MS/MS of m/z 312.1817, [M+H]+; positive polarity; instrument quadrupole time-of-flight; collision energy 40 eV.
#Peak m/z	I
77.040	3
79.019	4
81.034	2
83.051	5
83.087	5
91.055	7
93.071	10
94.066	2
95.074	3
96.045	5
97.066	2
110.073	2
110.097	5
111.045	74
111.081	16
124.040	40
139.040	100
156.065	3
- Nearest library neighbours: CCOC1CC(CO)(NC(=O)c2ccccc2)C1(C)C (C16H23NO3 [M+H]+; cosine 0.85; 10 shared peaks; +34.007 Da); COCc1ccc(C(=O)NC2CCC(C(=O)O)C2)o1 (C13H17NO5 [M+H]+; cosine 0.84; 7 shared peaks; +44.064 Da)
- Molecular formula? C16H25NO5
- 2D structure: CCOC1CC(CO)(NC(=O)c2ccc(COC)o2)C1(C)C
